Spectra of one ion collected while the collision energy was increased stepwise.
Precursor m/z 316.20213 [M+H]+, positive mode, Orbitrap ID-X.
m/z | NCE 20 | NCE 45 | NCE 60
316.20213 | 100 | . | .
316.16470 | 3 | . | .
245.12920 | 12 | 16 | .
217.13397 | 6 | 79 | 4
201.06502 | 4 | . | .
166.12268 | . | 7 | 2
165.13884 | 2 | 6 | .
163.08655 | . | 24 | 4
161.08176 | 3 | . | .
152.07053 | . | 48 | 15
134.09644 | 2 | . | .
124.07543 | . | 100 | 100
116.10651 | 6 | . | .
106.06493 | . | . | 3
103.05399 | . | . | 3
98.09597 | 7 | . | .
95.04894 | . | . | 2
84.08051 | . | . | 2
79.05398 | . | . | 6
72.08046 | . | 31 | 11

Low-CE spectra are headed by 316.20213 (C18H26N3O2+); high-CE spectra are headed by 124.07543 (C7H10NO+).
Which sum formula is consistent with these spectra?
C18H25N3O2
Write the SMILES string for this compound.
CCc1ccnc(C(=O)N2CCC(C(=O)N3CCCC3)CC2)c1
Best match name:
4-ethyl-2-[4-(pyrrolidine-1-carbonyl)piperidine-1-carbonyl]pyridine
